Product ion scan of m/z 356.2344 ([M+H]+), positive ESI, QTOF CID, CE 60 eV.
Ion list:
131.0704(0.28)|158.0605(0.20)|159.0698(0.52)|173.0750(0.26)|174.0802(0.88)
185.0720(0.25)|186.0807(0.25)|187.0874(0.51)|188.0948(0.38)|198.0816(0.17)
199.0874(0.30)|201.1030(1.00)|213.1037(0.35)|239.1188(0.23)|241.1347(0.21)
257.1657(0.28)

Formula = C21H29N3O2
Name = N-{[1-(8-methoxy-3-methylquinolin-4-yl)piperidin-3-yl]methyl}butanamide
Smiles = CCCC(=O)NCC1CCCN(c2c(C)cnc3c(OC)cccc23)C1
